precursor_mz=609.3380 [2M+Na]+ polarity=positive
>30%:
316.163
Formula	C15H23N3O3
Precursor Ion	C30H46N6NaO6+
Instrument	Bruker timsTOF Pro 2
Collision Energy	40 eV
Ccs	245.2
